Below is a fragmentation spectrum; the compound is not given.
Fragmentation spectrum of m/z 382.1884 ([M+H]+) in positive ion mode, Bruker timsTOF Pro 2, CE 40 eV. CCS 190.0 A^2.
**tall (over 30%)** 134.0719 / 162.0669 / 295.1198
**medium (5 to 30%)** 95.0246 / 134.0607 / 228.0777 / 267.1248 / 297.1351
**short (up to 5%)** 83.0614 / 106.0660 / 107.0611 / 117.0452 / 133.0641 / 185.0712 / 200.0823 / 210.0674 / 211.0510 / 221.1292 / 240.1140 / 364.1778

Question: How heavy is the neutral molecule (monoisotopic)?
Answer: 381.1801
Question: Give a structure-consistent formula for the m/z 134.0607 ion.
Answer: C8H8NO+
Question: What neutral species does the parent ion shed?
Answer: C4H9NO (morpholine) to 295.1198
Question: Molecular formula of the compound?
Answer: C20H23N5O3
Question: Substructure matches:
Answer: amide; aniline nitrogen; benzene ring; morpholine; pyrimidine
Question: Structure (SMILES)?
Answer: Cc1ccc(NC(=O)c2cnc(C3CC3)nc2N)cc1C(=O)N1CCOCC1
